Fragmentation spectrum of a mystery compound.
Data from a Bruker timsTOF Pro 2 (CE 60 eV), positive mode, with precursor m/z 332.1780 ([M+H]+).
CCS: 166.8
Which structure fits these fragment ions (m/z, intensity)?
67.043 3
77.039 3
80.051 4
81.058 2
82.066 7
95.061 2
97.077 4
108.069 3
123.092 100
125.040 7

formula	C18H22FN3O2
smiles	C1COc2c(F)cccc2CN1C(=O)CC(C)c1c(C)n[nH]c1C
